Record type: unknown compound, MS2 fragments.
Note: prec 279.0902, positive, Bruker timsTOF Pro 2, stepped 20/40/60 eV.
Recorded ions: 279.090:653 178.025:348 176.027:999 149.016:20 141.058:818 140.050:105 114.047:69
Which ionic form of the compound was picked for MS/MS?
[M+H]+
Provide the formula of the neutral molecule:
C14H15ClN2O2
Rings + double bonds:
8
Report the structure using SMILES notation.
Clc1cc(CN2CC(O)C(O)C2)c2ncccc2c1
